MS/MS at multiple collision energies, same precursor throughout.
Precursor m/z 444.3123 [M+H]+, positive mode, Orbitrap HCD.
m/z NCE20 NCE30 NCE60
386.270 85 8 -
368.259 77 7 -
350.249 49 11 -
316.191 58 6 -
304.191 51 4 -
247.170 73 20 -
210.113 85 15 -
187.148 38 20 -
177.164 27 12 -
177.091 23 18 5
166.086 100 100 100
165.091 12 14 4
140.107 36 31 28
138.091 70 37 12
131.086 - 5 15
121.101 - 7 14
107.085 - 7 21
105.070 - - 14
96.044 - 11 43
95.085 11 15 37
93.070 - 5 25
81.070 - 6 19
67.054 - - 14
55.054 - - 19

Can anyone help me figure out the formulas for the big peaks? 386.270 C24H36NO3+; 368.259 C24H34NO2+; 350.249 C24H32NO+; 316.191 C19H26NO3+; 304.191 C18H26NO3+; 247.170 C16H23O2+; 107.085 C8H11+; 96.044 C5H6NO+
Molecular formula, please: C27H41NO4
Assign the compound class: Organoheterocyclic compounds / Isoindoles and derivatives
Output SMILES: CC1=CC2C=C(C)C(C)C3C(CC(C)C)NC(=O)C23C(=O)CCC2OC(C)(C)OC2CC1
